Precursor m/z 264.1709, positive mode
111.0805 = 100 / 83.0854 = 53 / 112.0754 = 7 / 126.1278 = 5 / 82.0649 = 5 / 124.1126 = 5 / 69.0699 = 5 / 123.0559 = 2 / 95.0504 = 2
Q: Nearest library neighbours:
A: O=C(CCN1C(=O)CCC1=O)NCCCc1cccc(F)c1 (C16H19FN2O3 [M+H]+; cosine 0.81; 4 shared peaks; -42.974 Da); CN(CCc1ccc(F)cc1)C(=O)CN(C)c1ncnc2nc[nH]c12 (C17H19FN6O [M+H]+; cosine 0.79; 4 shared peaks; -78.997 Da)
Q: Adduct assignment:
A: [M+H]+
Q: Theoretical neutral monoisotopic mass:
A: 263.1634
Q: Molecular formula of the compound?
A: C14H21N3O2
Q: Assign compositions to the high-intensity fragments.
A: 112.0754 C6H10NO+; 111.0805 C7H11O+; 83.0854 C6H11+
Q: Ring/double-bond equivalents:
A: 6
Q: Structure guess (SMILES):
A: n1oc(C2CC2)nc1CN(C)C(=O)C1(CCC)CC1
Q: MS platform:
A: Bruker timsTOF Pro 2
Q: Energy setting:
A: 40 eV
Q: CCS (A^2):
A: 161.3
